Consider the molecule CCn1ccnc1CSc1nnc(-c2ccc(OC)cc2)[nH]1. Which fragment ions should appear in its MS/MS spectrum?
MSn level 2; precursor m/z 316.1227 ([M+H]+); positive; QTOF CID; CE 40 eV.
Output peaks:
Product m/z          RelativeIntensity
176.0823             5
141.0490             3
109.0769             100
81.0461              25
